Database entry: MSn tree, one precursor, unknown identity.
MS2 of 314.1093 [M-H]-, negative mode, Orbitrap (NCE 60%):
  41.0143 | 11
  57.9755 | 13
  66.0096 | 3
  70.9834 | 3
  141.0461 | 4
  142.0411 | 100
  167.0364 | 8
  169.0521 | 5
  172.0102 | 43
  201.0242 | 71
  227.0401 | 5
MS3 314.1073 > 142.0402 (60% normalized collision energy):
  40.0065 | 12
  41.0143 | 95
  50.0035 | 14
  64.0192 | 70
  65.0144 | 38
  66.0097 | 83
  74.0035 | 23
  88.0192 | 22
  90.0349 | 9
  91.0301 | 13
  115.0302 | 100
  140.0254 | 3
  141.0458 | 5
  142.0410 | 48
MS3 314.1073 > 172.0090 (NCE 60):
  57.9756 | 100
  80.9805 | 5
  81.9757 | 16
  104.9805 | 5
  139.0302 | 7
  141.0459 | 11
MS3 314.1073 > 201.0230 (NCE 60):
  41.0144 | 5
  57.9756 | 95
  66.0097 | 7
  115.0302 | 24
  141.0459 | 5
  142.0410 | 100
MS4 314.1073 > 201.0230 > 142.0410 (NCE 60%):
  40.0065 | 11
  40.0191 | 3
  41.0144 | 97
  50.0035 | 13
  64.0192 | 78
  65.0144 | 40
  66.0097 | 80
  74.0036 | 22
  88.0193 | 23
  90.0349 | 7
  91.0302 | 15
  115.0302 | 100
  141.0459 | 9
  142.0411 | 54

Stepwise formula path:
C15H16N5OS- -(C6H11NO)-> C9H5N4S- -(CHNS)-> C8H4N3-
{"formula": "C15H17N5OS", "name": "3-[(2-morpholin-4-ylethyl)thio]-5H-[1,2,4]triazino[5,6-b]indole", "smiles": "c1ccc2c(c1)[nH]c1nc(SCCN3CCOCC3)nnc12"}
